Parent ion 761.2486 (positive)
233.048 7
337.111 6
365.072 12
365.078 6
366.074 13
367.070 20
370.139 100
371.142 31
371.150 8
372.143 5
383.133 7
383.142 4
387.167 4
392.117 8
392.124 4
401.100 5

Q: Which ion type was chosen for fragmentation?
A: [2M+Na]+
Q: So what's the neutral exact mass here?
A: 369.1300
Q: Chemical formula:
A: C17H18F3N3O3
Q: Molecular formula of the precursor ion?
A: C34H36F6N6NaO6+
Q: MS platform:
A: Bruker timsTOF Pro 2
Q: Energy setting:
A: 20 eV
Q: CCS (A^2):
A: 251.4
